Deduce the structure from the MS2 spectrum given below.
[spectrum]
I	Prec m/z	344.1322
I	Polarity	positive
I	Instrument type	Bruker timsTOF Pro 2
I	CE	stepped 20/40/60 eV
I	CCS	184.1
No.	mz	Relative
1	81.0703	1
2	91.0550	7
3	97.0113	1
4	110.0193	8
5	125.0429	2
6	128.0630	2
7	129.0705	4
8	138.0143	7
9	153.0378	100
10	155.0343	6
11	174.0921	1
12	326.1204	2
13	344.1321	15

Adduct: [M+H]+
Neutral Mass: 343.1242
Precursor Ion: C19H22NO3S+
Fragments: 153.0378 C8H9OS+; 110.0193 C6H6S+; 91.0550 C7H7+
Diagnostic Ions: 91.0550 = benzyl/tropylium
Formula: C19H21NO3S
Rdbe: 10
Groups: carboxylic acid; amide; benzene ring; pyrrolidine; thiophene
Smiles: CCc1sc(C(=O)N2CC(C(=O)O)C(c3ccccc3)C2)cc1C
Name: rac-(3R,4R)-1-(5-ethyl-4-methylthiophene-2-carbonyl)-4-phenylpyrrolidine-3-carboxylic acid
